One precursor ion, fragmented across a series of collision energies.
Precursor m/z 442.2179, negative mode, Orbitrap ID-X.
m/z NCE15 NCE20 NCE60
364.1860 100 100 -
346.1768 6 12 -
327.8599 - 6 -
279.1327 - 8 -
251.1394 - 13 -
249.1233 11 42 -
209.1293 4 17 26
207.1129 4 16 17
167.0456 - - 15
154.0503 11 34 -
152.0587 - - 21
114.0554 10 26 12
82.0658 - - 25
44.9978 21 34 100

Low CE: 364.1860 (C18H26N3O5-) most intense. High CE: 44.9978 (CHO2-) most intense.
adduct	[M+HCOO]-
formula	C19H31N3O6
smiles	CCCNC(=O)C1OC1C(=O)NC(C(=O)N1CCCC1C(=O)OC)C(C)CC
